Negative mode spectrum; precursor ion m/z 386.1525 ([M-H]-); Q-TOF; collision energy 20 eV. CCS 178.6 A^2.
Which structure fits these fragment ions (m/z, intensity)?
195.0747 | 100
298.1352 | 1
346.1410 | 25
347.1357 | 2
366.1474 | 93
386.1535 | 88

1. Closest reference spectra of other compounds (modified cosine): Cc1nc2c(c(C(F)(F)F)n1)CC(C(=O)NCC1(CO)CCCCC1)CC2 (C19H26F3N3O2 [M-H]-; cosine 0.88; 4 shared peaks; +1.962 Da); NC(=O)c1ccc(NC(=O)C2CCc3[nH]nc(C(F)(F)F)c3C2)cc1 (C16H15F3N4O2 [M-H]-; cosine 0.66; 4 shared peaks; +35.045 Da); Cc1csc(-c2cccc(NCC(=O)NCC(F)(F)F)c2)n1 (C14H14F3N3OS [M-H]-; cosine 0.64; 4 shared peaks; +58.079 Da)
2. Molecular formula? C18H24F3N3OS
3. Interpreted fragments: 366.1474 C18H22F2N3OS-; 346.1410 C18H21FN3OS-
4. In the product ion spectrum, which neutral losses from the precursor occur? FH (hydrogen fluoride) to 366.1474
5. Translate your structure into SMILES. CSC1CCCC(NC(=O)C2CCc3nc(C)nc(C(F)(F)F)c3C2)C1
